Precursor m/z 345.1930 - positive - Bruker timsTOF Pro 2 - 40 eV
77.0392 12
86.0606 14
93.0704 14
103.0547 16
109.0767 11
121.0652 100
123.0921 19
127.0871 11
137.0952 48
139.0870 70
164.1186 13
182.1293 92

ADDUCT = [M+H]+
NEUTRAL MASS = 344.1848
CANDIDATE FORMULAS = C10H26ClFN8O2 (+1.7 ppm), C18H24N4O3 (+2.6 ppm), C14H28F3N2O2P (+4.9 ppm); 42 CHNOPSFCl formulas within 10 ppm
FORMULA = C18H24N4O3
SMILES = c1c(C2CN(C(=O)NC(C)c3cccc(O)c3)CCO2)cnn1CC
